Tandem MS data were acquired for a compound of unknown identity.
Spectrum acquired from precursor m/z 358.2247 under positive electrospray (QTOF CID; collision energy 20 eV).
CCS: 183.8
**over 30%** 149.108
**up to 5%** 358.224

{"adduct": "[M+H]+", "formula": "C19H27N5O2", "groups": "amide; tertiary amine; pyridine; piperidine", "smiles": "CCN(C)c1ccc(CN2CCC(C(=O)Nc3cc(C)on3)CC2)cn1"}
